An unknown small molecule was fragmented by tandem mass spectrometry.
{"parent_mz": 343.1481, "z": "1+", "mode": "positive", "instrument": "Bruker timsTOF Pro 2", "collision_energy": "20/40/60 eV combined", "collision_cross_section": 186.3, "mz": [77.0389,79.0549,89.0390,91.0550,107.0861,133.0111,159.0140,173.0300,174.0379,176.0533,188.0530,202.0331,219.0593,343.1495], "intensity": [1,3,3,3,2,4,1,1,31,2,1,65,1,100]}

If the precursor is [M+H]+, then M = 343.1481 - 1.0073 = 342.1408 Da.
65 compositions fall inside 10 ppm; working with C19H22N2O2S (+1.8 ppm; RDBE 10).
Assign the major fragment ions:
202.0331 C11H8NOS+, loss of C8H15NO
174.0379 C10H8NS+, loss of C9H15NO2
Putative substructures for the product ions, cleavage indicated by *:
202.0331 *C(=O)c1ccc(-c2csc(C)n2)cc1
174.0379 *c1ccc(-c2csc(C)n2)cc1
It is {2-[4-(2-methyl-1,3-thiazol-4-yl)benzoyl]-2-azabicyclo[2.2.2]octan-6-yl}methanol, C19H22N2O2S; SMILES string Cc1nc(-c2ccc(C(=O)N3CC4CCC3C(CO)C4)cc2)cs1.
